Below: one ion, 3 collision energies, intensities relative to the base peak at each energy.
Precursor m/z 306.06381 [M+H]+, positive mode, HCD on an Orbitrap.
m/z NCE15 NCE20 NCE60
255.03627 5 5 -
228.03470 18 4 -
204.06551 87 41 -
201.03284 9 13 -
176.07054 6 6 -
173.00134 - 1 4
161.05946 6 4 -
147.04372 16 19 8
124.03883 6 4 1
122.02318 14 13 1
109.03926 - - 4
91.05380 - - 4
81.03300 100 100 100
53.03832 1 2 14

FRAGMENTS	204.06551 C11H10NO3+, 122.02318 C6H4NO2+, 81.03300 C5H5O+, 53.03832 C4H5+
FORMULA	C14H12ClN3O3
SMILES	c1(CNC(=O)c2ccc(Cn3cc(Cl)cn3)o2)ccco1
